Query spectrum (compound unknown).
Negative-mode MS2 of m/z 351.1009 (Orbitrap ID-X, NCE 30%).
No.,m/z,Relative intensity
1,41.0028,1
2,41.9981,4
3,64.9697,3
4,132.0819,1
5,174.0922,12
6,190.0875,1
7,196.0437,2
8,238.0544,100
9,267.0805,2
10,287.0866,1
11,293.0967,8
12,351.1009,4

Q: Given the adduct [M-H]-, what is the neutral mass? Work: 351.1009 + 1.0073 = 352.1082 Da.
formula_candidates=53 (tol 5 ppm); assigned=C16H20N2O5S; error=-3.2 ppm; rdbe=8
Sub-formulas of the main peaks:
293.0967 C14H17N2O3S-, loss of C2H2O2
238.0544 C11H12NO3S-, loss of C5H7NO2
174.0922 C11H12NO-, loss of C5H7NO4S
41.9981 CNO-, loss of C15H19NO4S; cyanate
Portions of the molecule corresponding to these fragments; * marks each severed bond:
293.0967 *N(CC=C)S(=O)(=O)c1ccc2c(c1)CCCN2C(C)=O
238.0544 *S(=O)(=O)c1ccc2c(c1)CCCN2C(C)=O
174.0922 *c1ccc2c(c1)CCCN2C(C)=O
Final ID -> C=CCN(CC(=O)O)S(=O)(=O)c1ccc2c(c1)CCCN2C(C)=O | C16H20N2O5S
